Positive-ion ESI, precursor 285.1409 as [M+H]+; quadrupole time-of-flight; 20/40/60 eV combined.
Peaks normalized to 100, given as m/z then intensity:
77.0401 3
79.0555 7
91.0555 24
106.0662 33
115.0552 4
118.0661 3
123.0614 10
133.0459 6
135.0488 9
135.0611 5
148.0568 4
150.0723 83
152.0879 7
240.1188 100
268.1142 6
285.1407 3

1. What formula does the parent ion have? C17H18FN2O+
2. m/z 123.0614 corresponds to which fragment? C8H8F+
3. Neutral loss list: CH3NO (formamide (or NH3 + CO)) to 240.1188
4. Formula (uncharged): C17H17FN2O
5. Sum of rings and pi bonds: 10
6. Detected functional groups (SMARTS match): amide; primary amine; benzene ring; aryl fluoride
7. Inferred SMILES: NC(C(=O)N1CCc2ccc(F)cc2C1)c1ccccc1
